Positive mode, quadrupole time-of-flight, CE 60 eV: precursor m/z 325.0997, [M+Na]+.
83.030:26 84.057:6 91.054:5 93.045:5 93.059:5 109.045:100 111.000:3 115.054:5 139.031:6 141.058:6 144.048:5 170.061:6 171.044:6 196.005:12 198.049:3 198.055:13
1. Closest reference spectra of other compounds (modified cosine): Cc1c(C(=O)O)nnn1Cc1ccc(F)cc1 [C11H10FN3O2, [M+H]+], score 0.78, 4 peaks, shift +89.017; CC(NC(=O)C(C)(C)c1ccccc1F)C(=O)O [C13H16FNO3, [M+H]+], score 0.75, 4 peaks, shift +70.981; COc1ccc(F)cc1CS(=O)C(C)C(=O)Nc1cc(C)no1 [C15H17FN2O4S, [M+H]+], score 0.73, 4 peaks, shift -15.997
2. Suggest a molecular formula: C13H19FN2O3S
3. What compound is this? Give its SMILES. c1cc(F)ccc1CS(=O)(=O)NC(C)(C)C(=O)N(C)C
